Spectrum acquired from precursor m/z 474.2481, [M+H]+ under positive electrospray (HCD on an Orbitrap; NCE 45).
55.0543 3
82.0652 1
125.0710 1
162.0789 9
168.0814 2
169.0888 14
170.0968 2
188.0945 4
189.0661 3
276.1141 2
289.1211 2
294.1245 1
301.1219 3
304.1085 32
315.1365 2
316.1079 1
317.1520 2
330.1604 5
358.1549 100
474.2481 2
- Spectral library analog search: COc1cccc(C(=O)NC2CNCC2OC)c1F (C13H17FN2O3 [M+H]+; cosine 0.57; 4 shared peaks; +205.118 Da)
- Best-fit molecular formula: C27H31N5O3
- Write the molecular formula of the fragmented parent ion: C27H32N5O3+
- Functional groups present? amide, alcohol, methoxy, primary amine, benzene ring, indole, piperidine
- Deduced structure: O(C)c1cc(C(=O)N2CCC(O)C(N)C2)cc2nc(-c3cc4ccccc4n3CC3CC3)n(C)c12
